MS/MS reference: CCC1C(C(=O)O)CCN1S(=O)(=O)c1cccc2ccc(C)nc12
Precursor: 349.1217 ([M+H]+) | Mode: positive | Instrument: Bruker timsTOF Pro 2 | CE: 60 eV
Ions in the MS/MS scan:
add_peak(86.0609, 0.02) add_peak(89.0391, 0.03) add_peak(114.0553, 0.02) add_peak(115.0548, 1.00) add_peak(116.0538, 0.15) add_peak(130.0658, 0.03) add_peak(140.0501, 0.06) add_peak(141.0574, 0.06) add_peak(142.0657, 0.35)
